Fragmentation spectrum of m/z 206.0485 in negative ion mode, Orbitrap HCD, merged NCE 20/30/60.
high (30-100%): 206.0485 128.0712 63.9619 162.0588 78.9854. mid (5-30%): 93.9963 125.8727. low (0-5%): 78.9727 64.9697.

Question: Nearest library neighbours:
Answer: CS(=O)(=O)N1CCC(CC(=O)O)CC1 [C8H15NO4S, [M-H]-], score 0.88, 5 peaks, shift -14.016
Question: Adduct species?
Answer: [M-H]-
Question: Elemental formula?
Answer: C7H13NO4S
Question: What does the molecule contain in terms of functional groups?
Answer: carboxylic acid, sulfonamide, piperidine
Question: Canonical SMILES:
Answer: CS(=O)(=O)N1CCC(C(=O)O)CC1
